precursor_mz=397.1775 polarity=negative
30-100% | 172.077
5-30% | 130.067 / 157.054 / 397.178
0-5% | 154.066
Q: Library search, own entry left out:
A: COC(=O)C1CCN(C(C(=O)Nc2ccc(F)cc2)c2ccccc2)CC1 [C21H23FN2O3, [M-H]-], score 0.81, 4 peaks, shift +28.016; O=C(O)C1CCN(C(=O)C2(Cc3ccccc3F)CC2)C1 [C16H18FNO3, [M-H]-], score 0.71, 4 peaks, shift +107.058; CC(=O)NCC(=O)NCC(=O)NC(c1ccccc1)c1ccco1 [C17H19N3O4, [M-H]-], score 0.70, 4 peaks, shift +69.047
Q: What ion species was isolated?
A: [M-H]-
Q: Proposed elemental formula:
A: C22H26N2O5
Q: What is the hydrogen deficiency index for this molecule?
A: 11
Q: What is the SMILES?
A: CCc1ccc(-c2cc(C(=O)N3CC4(CCOCC4)CC3CC(=O)O)no2)cc1
Q: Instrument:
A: Bruker timsTOF Pro 2
Q: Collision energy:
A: stepped 20/40/60 eV
Q: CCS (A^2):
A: 206.9
